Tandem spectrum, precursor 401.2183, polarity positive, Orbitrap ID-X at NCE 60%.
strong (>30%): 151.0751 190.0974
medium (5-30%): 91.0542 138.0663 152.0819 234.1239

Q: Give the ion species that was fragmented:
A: [M+H]+
Q: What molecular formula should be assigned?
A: C21H28N4O4
Q: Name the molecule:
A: N-[(3,5-DIMETHOXYPHENYL)METHYL]-2-[1-(2-METHOXYPYRIMIDIN-4-YL)PIPERIDIN-4-YL]ACETAMIDE
Q: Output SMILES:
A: n1c(N2CCC(CC(=O)NCc3cc(OC)cc(OC)c3)CC2)ccnc1OC
